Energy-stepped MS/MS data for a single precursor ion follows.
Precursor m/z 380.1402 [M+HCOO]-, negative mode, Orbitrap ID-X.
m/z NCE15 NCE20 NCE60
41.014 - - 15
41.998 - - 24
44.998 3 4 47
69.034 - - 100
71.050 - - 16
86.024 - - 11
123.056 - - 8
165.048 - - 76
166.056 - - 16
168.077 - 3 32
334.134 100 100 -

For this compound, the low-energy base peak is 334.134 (C15H20N5O2S-) and the high-energy base peak is 69.034 (C4H5O-).
{"fragments": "334.134 C15H20N5O2S-; 86.024 C3H4NO2-; 71.050 C4H7O-; 69.034 C4H5O-; 41.998 CNO-", "formula": "C15H21N5O2S", "smiles": "NC(=O)C1(O)CCN(c2nn3cc(C4CCCC4)nc3s2)CC1"}
